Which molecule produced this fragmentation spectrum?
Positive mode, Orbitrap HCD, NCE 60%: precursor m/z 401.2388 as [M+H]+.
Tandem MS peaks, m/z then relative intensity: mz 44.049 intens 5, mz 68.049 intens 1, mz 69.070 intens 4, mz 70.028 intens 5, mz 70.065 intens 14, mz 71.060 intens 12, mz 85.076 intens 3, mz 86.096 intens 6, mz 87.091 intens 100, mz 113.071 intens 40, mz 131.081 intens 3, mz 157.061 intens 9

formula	C18H32N4O6
smiles	CCC(C)C(NC(=O)N1CCN(C(=O)NC(C(=O)O)C(C)CC)CC1)C(=O)O
